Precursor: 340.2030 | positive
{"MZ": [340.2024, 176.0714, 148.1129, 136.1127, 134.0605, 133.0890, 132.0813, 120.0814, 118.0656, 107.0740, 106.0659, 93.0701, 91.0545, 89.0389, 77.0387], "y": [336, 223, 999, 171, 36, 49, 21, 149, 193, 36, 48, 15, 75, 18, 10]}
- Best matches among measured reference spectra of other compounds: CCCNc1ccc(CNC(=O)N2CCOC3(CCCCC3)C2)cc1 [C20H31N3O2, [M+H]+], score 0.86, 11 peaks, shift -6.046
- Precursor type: [M+H]+
- Neutral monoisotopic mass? 339.1947
- Candidate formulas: C17H26FN3O3 (-0.3 ppm), C10H26FN9OS (-2.3 ppm), C20H25N3O2 (+3.1 ppm), C10H23F2N9O2 (+4.3 ppm), C14H30ClN3O4 (+9.6 ppm); 27 CHNOPSFCl formulas within 10 ppm
- Elemental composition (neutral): C20H25N3O2
- Report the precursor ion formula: C20H26N3O2+
- Note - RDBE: 10
- Please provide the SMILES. C(C)(=O)NCc1ccc(C(=O)NCc2ccccc2N(C)CC)cc1
- Name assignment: 4-(acetamidomethyl)-N-({2-[ethyl(methyl)amino]phenyl}methyl)benzamide
- MS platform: Bruker timsTOF Pro 2
- CE: 20/40/60 eV combined
- Collision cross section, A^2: 190.6
